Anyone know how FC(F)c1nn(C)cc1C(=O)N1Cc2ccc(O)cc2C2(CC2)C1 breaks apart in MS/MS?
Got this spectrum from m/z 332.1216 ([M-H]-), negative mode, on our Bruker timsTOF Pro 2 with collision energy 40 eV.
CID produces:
abundant: 91.030, 130.042, 131.043, 145.066, 172.077, 200.073, 316.091. less abundant: 134.036, 143.050, 157.053, 158.062, 185.046.
CCS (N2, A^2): 180.5
